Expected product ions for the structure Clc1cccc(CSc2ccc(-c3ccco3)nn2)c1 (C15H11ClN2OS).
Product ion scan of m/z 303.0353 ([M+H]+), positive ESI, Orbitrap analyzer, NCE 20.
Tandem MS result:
Mz = [125.0151,178.0196,303.0354]
relInt = [20,12,100]
